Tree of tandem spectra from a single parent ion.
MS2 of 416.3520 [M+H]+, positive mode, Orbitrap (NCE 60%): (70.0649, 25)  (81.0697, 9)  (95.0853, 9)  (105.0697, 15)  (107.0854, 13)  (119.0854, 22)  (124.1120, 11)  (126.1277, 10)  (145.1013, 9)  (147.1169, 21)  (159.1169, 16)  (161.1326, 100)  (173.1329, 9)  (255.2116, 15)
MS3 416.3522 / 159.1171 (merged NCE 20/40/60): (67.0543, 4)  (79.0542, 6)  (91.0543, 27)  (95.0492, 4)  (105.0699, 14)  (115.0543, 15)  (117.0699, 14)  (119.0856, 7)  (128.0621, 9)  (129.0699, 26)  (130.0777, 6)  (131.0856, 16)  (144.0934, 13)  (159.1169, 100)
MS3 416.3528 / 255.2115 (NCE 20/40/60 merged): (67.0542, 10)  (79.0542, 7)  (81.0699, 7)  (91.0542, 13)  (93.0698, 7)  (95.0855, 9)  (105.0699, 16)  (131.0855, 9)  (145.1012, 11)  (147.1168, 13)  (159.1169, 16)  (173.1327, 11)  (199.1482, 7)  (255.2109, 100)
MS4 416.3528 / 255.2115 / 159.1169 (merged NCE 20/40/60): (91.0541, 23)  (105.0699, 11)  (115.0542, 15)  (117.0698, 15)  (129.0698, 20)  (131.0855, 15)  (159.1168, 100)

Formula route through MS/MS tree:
C27H46NO2+, minus C15H31NO2 gives C12H15+
C27H46NO2+, minus C8H19NO2 gives C19H27+, minus C7H12 gives C12H15+
{"formula": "C27H45NO2", "class": "Lipids and lipid-like molecules > Steroids and steroid derivatives > Steroidal alkaloids", "smiles": "CC1CCC2(NC1)OC1CC3C4CCC5CC(O)CCC5(C)C4CCC3(C)C1C2C", "name": "Tomatidine", "main_family": "Solanaceae"}
